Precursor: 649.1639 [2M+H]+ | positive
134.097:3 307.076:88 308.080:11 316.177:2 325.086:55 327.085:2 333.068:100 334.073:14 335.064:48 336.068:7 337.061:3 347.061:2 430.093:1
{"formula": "C14H16N2O5S", "precursor_ion": "C28H33N4O10S2+", "smiles": "COc1ccc(CNC(=O)CN2CSCC2=O)cc1C(=O)O", "instrument": "Bruker timsTOF Pro 2", "collision_energy": "20 eV", "ccs": "231.5"}
